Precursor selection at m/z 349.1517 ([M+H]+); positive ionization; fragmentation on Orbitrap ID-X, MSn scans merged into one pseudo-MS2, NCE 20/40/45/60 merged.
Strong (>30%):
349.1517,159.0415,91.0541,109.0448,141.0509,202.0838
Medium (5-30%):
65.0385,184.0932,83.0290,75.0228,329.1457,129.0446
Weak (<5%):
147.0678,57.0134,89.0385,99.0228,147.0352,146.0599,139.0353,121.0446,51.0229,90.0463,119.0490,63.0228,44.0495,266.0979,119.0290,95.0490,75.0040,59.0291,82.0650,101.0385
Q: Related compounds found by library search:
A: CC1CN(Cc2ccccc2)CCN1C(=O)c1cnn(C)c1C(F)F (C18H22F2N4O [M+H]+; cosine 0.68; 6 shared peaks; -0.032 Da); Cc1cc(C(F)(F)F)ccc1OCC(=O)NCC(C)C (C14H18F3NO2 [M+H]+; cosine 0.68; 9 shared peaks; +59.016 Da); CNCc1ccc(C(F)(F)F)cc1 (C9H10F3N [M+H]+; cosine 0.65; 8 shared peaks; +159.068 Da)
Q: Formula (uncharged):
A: C19H19F3N2O
Q: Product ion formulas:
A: 202.0838 C10H11F3N+; 159.0415 C8H6F3+; 141.0509 C8H7F2+; 109.0448 C7H6F+; 91.0541 C7H7+
Q: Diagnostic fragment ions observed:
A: 91.0541 = benzyl/tropylium
Q: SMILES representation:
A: O=c1cccc2n1CC1CC2CN(Cc2cccc(C(F)(F)F)c2)C1
